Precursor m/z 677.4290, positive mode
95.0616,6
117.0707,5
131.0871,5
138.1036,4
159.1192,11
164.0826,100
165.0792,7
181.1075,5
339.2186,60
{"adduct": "[2M+H]+", "formula": "C20H26N4O", "smiles": "Cn1cc(NC(=O)NCC2CCc3ccccc3CC2)c(C2CC2)n1", "instrument": "Bruker timsTOF Pro 2", "collision_energy": "60 eV", "ccs": "267.9"}
